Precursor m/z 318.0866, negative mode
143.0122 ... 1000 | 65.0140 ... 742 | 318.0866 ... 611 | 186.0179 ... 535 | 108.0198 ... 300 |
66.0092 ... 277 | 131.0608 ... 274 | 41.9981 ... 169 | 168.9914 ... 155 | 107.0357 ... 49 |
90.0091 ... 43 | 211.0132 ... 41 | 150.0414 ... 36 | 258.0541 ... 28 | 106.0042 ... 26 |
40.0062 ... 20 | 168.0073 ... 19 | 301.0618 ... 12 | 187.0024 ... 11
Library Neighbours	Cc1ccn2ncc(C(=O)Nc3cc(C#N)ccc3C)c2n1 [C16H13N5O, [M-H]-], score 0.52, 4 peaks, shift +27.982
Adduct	[M-H]-
Neutral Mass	319.0948
Candidate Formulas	C9H21NO9S (+0.5 ppm), C13H14ClN7O (-3.0 ppm), C11H23Cl2NO5 (-4.5 ppm); 32 CHNOPSFCl formulas within 5 ppm
Formula	C13H14ClN7O
Fragments	186.0179 C5H5ClN5O-, 168.9914 C5H2ClN4O-, 143.0122 C4H4ClN4-, 131.0608 C8H7N2-, 107.0357 C4H3N4-, 90.0091 C4N3-, 66.0092 C2N3-, 41.9981 CNO-
Class	Pyrazines
Smiles	NC(=NCc1ccccc1)NC(=O)c1nc(Cl)c(N)nc1N
Name	Benzamil
Instrument	Orbitrap ID-X
Collision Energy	merged NCE 20/30/60
